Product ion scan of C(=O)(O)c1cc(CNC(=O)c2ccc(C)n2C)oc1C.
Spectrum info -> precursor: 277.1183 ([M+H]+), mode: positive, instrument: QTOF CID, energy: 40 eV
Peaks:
93.0342 15
94.0658 14
121.0281 100
122.0592 35
139.0400 60
CCS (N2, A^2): 229.9
